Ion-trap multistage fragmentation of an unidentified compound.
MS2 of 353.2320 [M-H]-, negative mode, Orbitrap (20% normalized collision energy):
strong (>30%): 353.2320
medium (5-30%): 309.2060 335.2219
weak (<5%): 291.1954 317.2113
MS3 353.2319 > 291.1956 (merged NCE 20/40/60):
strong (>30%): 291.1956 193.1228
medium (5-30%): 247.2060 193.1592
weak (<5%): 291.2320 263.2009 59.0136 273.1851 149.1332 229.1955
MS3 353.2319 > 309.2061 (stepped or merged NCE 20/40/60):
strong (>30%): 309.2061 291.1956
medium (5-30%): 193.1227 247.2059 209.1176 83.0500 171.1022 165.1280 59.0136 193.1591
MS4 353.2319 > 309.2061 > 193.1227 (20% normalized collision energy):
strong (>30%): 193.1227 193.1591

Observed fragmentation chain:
C20H33O5- -(C2H6O2)-> C18H27O3-
C20H33O5- -(C2H4O)-> C18H29O4- -(C6H12O2)-> C12H17O2-
Q: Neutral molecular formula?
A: C20H34O5
Q: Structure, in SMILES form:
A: O=C(O)CCCC=CCC1C(O)CC(O)C1C=CC(O)CCCCC
Q: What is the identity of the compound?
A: (Z)-7-[(1R,3R,5S)-3,5-dihydroxy-2-[(E,3S)-3-hydroxyoct-1-enyl]cyclopentyl]hept-5-enoic acid
Q: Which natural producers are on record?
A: Larix sibirica, Homo sapiens, Allium sativum, Allium cepa and others
